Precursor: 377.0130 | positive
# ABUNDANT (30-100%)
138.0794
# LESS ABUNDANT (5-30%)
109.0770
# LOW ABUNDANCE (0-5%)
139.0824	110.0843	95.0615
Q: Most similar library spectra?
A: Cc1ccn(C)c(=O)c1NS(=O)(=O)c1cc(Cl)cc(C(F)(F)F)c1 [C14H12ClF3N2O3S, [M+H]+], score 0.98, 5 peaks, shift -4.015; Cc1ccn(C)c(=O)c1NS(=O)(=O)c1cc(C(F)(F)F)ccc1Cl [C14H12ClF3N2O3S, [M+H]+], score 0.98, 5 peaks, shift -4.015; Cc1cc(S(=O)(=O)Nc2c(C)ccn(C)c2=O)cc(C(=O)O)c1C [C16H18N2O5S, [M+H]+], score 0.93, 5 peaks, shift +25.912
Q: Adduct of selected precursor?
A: [M+H]+
Q: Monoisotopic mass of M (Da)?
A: 376.0051
Q: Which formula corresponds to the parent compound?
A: C14H14Cl2N2O4S
Q: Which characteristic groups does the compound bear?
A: methoxy; sulfonamide; benzene ring; pyridine; aryl chloride
Q: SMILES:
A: COc1cc(Cl)c(S(=O)(=O)Nc2c(C)ccn(C)c2=O)cc1Cl
Q: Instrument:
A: Bruker timsTOF Pro 2
Q: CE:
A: 40 eV
Q: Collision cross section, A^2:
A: 176.9
